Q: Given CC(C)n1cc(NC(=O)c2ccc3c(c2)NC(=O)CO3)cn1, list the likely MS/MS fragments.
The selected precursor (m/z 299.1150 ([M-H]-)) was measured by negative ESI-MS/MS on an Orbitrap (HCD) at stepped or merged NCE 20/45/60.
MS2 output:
Product m/z;RA;label
41.9981;0.04;CNO-
93.0340;0.04;C6H5O-
118.0293;0.26;C7H4NO-
120.0449;0.36;C7H6NO-
148.0396;0.06;C8H6NO2-
271.1194;0.16;C14H15N4O2-
299.1146;1.00;C15H15N4O3-
